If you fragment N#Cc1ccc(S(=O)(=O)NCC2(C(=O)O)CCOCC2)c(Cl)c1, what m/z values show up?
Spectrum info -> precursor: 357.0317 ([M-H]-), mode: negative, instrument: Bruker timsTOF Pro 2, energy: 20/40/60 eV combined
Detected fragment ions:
357.032 (0.39) "C14H14ClN2O5S-"; 214.969 (1.00) "C7H4ClN2O2S-"; 151.007 (0.66)
115.030 (0.29); 77.966 (0.06) "NO2S-"
Collision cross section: 174.9
